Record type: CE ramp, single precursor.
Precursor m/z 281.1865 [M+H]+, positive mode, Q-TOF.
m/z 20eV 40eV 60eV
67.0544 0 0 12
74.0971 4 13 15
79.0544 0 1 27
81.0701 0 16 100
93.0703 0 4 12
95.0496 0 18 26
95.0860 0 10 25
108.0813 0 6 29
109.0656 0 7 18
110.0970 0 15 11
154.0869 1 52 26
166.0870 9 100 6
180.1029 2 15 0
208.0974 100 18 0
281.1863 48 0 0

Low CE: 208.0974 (C11H14NO3+) most intense. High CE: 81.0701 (C6H9+) most intense.
Q: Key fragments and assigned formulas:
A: 208.0974 C11H14NO3+; 180.1029 C10H14NO2+; 166.0870 C9H12NO2+; 154.0869 C8H12NO2+; 110.0970 C7H12N+; 109.0656 C7H9O+; 108.0813 C7H10N+; 95.0860 C7H11+
Q: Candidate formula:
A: C15H24N2O3
Q: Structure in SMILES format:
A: CCN(CC)C(=O)CCN1C(=O)C2CCCCC2C1=O
